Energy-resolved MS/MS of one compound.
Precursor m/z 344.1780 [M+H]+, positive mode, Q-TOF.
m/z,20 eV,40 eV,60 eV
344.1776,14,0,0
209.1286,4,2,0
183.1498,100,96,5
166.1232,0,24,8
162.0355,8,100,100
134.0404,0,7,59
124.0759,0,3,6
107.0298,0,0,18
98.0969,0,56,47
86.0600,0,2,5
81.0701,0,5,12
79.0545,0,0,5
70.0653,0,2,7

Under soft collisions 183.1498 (C10H19N2O+) leads; under hard collisions 162.0355 (C9H5FNO+) leads.
{"fragments": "183.1498 C10H19N2O+, 166.1232 C10H16NO+, 162.0355 C9H5FNO+, 134.0404 C8H5FN+, 98.0969 C6H12N+, 81.0701 C6H9+", "formula": "C19H22FN3O2", "smiles": "O=C(c1c[nH]c2cccc(F)c12)N1CCCC(N2CCCC2=O)CC1"}
